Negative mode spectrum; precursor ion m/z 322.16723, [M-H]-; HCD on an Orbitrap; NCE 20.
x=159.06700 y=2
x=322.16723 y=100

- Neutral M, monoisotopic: 323.1746
- Candidate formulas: C18H21N5O (-0.3 ppm), C10H23ClFN9 (-1.2 ppm), C15H30FNOS2 (-2.4 ppm), C13H21F4N5 (+3.7 ppm), C15H22FN5O2 (-3.9 ppm); 11 CHNOPSFCl formulas within 5 ppm
- What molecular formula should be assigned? C18H21N5O
- Precursor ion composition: C18H20N5O-
- DBE: 11
- SMILES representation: CC(C)CC(C(=O)Nc1cccc(-c2ncn[nH]2)c1)n1cccc1
